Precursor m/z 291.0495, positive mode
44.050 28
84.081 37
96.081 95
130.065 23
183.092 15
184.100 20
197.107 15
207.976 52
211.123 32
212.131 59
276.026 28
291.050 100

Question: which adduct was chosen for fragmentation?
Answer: [M+H-H2O]+
Question: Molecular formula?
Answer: C14H17BrN2O
Question: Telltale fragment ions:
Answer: 130.065 = indolylmethyl (quinolinium)
Question: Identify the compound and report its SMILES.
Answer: CN1CCCC1C(O)c1c[nH]c2ccc(Br)cc12
Question: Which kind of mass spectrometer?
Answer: Orbitrap ID-X
Question: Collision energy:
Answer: NCE 45
